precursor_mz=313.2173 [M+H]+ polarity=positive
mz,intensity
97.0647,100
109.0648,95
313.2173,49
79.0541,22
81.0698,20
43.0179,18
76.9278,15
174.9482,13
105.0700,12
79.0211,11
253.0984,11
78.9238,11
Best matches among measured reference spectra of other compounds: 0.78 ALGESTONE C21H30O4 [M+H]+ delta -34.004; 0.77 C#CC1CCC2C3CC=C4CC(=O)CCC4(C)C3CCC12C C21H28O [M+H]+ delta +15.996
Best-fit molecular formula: C21H28O2
What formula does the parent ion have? C21H29O2+
What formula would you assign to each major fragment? 109.0648 C7H9O+, 97.0647 C6H9O+, 79.0541 C6H7+
Classification: Oxosteroids
Please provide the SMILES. CC(=O)C1=CCC2C3CCC4=CC(=O)CCC4(C)C3CCC12C
Compound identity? 16-Dehydroprogesterone
Instrument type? Orbitrap ID-X
Energy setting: stepped or merged NCE 20/30/60
